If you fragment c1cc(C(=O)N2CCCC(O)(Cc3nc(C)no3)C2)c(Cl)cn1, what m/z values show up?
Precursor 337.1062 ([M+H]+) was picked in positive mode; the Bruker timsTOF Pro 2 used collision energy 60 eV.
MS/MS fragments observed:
76.0182 (0.17) 78.0338 (0.06) 84.9838 (0.45) 96.0809 (0.03) 111.9950 (1.00) 114.0104 (0.22) 139.9903 (0.55) 147.0549 (0.02)
CCS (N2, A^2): 172.4
